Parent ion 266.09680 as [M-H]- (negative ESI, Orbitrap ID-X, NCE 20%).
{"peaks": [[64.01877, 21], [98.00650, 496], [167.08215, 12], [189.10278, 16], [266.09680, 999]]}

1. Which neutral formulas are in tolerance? C12H17N3O2S (-0.3 ppm), C11H19ClFNO3 (+1.2 ppm), C20H13N (-2.7 ppm); 9 CHNOPSFCl formulas within 5 ppm
2. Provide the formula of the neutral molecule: C12H17N3O2S
3. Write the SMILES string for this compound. Cc1cnc(C(C)NC(=O)C2CCCC(=O)N2)s1
